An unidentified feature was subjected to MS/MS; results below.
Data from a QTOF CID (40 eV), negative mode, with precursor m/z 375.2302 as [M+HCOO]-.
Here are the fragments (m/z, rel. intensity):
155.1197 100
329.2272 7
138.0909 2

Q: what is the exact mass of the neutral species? 330.2307. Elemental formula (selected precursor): C21H31N2O4-. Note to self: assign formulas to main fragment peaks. 155.1197 C8H15N2O-. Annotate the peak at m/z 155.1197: C8H15N2O-. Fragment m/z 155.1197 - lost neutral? C13H16O3. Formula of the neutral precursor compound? C20H30N2O2. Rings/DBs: 7. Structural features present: amide, benzene ring. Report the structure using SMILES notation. c1(C(C)CC(=O)NC2(C(=O)NCC)CCCC2)ccc(CC)cc1.
